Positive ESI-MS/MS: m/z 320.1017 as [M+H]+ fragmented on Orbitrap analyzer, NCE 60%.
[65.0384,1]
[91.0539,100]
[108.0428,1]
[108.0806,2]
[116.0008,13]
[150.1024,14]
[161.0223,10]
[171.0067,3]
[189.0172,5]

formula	C13H14ClN7O
precursor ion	C13H15ClN7O+
fragments	171.0067 C5H4ClN4O+; 150.1024 C8H12N3+; 91.0539 C7H7+
name	Benzamil
smiles	NC(=NCc1ccccc1)NC(=O)c1nc(Cl)c(N)nc1N
